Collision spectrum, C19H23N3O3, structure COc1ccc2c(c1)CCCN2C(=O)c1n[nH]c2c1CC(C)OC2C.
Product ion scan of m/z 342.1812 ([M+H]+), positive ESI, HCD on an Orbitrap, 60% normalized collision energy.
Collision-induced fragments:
153.066 (100, C7H9N2O2+), 135.055 (88, C7H7N2O+), 197.092 (64), 67.018 (47, C4H3O+), 136.076 (18, C8H10NO+), 148.076 (14, C9H10NO+), 164.107 (10, C10H14NO+), 95.049 (9), 163.099 (6, C10H13NO+), 80.049 (4), 162.091 (2, C10H12NO+)
